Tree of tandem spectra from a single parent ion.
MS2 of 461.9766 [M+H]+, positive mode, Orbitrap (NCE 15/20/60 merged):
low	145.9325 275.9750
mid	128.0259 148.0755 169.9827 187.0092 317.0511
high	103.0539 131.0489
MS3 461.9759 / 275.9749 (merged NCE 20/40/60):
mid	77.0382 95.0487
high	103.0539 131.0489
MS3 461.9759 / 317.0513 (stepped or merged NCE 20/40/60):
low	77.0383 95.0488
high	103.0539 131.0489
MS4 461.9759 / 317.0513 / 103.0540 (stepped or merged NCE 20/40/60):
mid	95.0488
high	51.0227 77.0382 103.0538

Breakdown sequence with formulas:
C18H16Cl4N3OS+, minus C7H7ClN2S gives C11H9Cl3NO+
formula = C18H15Cl4N3OS
smiles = O=C(C=Cc1ccccc1)NC(NC(=S)Nc1ccc(Cl)cc1)C(Cl)(Cl)Cl
